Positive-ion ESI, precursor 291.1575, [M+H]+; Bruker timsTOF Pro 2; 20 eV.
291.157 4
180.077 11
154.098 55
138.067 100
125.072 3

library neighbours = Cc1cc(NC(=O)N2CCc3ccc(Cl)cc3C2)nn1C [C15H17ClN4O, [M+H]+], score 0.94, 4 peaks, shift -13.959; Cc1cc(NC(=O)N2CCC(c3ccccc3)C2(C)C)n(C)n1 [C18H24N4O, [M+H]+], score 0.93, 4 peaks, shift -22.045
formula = C13H18N6O2
fragments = 180.077 C8H10N3O2+, 154.098 C7H12N3O+, 138.067 C6H8N3O+
groups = urea, pyrrolidine, pyrazole
smiles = Cc1noc(C2CCN(C(=O)Nc3cc(C)n(C)n3)C2)n1
